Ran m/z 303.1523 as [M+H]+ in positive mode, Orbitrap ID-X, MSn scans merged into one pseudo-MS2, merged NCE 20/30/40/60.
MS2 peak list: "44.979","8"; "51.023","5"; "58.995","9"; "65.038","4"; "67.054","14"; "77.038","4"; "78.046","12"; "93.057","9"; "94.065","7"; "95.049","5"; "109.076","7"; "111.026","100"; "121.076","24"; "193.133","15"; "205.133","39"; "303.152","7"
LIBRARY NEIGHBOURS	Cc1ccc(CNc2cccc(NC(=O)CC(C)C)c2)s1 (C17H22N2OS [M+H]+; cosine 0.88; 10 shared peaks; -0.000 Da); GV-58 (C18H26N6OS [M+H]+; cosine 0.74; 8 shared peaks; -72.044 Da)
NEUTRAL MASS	302.1453
CANDIDATE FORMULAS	C17H22N2OS (-0.9 ppm), C15H24FO3P (+1.0 ppm), C19H23ClO (+4.2 ppm), C18H23O2P (+4.8 ppm); 16 CHNOPSFCl formulas within 5 ppm
FORMULA	C17H22N2OS
PRECURSOR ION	C17H23N2OS+
FRAGMENTS	205.133 C12H17N2O+, 193.133 C11H17N2O+, 121.076 C7H9N2+, 111.026 C6H7S+, 67.054 C5H7+
SMILES	CCCCC(=O)Nc1ccc(NCc2ccc(C)s2)cc1
